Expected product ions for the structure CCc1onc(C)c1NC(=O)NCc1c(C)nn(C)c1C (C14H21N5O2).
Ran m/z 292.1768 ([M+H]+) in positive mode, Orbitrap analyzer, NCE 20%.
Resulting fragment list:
|| m/z || norm. int. (%) || ion ||
|| 91.0538 || 3 ||  ||
|| 111.0914 || 22 || C6H11N2+ ||
|| 123.0914 || 100 || C7H11N2+ ||
|| 127.0862 || 3 || C6H11N2O+ ||
|| 166.0973 || 16 || C8H12N3O+ ||
|| 292.1770 || 29 || C14H22N5O2+ ||
